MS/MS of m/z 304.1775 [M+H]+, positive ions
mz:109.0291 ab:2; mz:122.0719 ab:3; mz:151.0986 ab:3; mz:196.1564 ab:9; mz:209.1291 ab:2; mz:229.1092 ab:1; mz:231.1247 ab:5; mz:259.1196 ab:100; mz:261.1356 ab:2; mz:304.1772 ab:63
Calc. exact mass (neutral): 303.1695
Best-fit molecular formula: C15H21N5O2
Detected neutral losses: C2H7N (dimethylamine or ethylamine) to 259.1196
Resolved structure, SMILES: Cc1nnc2n1CC(CN(C)C)N(C(=O)Cc1ccoc1)C2
Which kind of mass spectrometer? Bruker timsTOF Pro 2
Energy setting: 20 eV
Collision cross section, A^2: 172.0
